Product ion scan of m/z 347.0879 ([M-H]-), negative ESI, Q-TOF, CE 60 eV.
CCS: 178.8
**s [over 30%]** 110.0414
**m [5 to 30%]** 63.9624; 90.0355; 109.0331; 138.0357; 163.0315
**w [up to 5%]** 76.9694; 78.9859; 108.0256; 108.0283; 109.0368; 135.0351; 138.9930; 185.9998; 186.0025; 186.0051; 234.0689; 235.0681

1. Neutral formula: C17H17FN2O3S
2. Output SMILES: CS(=O)(=O)Nc1ccc(F)cc1C(=O)N1CCc2ccccc2C1
